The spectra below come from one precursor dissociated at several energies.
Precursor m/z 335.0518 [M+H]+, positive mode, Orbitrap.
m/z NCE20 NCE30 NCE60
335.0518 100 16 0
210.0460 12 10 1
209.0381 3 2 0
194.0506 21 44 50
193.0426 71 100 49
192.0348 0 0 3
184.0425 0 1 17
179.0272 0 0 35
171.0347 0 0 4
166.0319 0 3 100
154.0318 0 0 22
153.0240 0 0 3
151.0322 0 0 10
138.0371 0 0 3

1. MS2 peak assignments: 194.0506 C9H10N2OS+; 193.0426 C9H9N2OS+; 179.0272 C8H7N2OS+
2. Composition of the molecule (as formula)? C15H14N2O3S2
3. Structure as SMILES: Cc1sc2nc(CS(=O)(=O)c3ccccc3)[nH]c(=O)c2c1C
